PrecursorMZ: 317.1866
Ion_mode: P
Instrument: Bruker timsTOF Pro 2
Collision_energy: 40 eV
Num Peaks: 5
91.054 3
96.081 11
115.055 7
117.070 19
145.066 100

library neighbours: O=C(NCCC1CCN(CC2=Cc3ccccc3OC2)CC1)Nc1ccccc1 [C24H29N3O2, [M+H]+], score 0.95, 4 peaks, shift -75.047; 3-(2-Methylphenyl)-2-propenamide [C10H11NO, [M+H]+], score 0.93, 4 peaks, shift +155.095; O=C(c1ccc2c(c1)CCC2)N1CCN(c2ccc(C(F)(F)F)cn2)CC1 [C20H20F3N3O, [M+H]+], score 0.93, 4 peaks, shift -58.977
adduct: [M+H]+
neutral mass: 316.1787
candidate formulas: C11H24N8OS (-0.2 ppm), C10H26ClFN6O2 (+1.1 ppm), C18H24N2O3 (+2.0 ppm), C16H21FN6 (-5.8 ppm), C13H22F2N6O (-9.5 ppm); 24 CHNOPSFCl formulas within 10 ppm
formula: C18H24N2O3
fragments: 145.066 C10H9O+, 117.070 C9H9+, 115.055 C9H7+, 96.081 C6H10N+
rdbe: 8
groups: amide; alcohol; benzene ring; piperidine
smiles: C1N(C(=O)c2ccc3c(c2)CCC3)CCCC1(O)CC(=O)NC
name: 2-[1-(2,3-dihydro-1H-indene-5-carbonyl)-3-hydroxypiperidin-3-yl]-N-methylacetamide
